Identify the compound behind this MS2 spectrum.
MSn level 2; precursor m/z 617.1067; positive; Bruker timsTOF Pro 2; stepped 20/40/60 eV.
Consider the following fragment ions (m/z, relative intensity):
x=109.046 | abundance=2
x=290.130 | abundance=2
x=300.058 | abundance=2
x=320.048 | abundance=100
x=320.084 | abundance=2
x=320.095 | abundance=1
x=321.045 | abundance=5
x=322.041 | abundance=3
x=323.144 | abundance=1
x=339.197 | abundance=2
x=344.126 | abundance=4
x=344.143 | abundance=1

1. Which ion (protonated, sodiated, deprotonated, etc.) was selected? [2M+Na]+
2. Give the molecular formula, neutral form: C12H12FN3O3S
3. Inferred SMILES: O=S(=O)(Cc1ccccc1F)Nc1noc(C2CC2)n1
